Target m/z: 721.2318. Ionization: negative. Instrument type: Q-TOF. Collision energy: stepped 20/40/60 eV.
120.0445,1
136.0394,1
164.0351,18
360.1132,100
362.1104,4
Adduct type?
[2M-H]-
Which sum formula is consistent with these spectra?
C18H20ClN3O3
Total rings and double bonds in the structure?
10
Propose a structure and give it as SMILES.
Cc1cc(O)cc(=O)n1CC(=O)N1CCN(c2cccc(Cl)c2)CC1
What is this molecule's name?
1-{2-[4-(3-chlorophenyl)piperazin-1-yl]-2-oxoethyl}-4-hydroxy-6-methyl-1,2-dihydropyridin-2-one
